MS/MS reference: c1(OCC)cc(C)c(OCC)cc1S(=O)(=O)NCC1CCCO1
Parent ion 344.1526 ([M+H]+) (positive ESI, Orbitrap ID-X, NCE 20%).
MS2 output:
344.1500 | 0.32; 199.0424 | 0.15 C9H11O3S+; 180.1146 | 1.00 C11H16O2+; 179.1069 | 0.13 C11H15O2+; 164.0377 | 0.05 C5H10NO3S+; 151.0754 | 0.15 C9H11O2+; 85.0647 | 0.05 C5H9O+; 84.0807 | 0.24 C5H10N+
